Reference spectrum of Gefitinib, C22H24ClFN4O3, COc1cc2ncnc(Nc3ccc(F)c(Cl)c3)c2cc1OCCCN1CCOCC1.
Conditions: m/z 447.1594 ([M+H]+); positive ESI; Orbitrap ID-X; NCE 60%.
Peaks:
56.0492 3
70.0647 3
100.0752 74
128.1065 100
